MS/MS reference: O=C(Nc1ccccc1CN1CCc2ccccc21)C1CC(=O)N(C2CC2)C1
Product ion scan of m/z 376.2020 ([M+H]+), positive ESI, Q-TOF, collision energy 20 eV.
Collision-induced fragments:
|mz|intensity|Ion|
|:---|:---|:---|
|376.2026|1.000|C23H26N3O2+|
|188.0712|0.646|C11H10NO2+|
|257.1289|0.175|C15H17N2O2+|
|70.0652|0.084|C4H8N+|
|307.1436|0.042|C19H19N2O2+|
|259.1434|0.035|C15H19N2O2+|
CCS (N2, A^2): 187.2
